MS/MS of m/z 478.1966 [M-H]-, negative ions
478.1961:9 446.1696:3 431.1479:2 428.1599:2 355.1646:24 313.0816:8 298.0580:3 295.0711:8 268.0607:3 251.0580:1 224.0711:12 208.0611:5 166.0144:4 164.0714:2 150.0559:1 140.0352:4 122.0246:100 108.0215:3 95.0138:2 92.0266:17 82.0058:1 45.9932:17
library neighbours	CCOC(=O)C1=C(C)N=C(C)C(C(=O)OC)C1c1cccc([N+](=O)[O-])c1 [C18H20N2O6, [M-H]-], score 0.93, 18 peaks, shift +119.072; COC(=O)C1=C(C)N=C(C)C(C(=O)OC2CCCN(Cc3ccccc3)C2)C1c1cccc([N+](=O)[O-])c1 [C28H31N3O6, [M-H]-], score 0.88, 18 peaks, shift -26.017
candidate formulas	C21H32ClF6NO2 (+2.7 ppm), C26H29N3O6 (-3.7 ppm), C27H27F2N3O3 (+3.8 ppm), C17H40Cl2N5O2PS (+4.5 ppm); 113 CHNOPSFCl formulas within 5 ppm
formula	C26H29N3O6
class	Organoheterocyclic compounds > Pyridines and derivatives > Hydropyridines
smiles	COC(=O)C1=C(C)NC(C)=C(C(=O)OCCN(C)Cc2ccccc2)C1c1cccc([N+](=O)[O-])c1
name	Nicardipine
instrument	Orbitrap ID-X
collision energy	NCE 30%
